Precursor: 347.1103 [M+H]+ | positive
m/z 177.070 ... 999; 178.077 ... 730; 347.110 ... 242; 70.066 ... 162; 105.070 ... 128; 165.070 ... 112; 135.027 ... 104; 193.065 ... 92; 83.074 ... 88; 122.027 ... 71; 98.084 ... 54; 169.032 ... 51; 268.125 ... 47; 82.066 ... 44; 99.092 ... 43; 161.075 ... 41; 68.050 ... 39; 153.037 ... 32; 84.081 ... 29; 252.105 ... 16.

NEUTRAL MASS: 346.1021
FORMULA: C14H22N2O4S2
PRECURSOR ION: C14H23N2O4S2+
FRAGMENTS: 178.077 C6H14N2O2S+, 105.070 C8H9+, 70.066 C4H8N+
SMILES: CCc1ccccc1S(=O)(=O)N(CCNS(C)(=O)=O)C1CC1
INSTRUMENT: Bruker timsTOF Pro 2
COLLISION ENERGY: 20 eV
CCS: 168.5
